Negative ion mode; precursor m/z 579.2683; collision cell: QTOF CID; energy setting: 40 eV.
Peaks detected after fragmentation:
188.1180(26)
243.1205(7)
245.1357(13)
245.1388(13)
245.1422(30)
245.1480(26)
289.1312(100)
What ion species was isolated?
[2M-H]-
Proposed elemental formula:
C14H18N4O3
Notes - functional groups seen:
carboxylic acid, amide, pyridine, pyrazole
What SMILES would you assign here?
c1(C(C)(C)C)nn(C)c2ncc(C(=O)NCC(=O)O)cc12
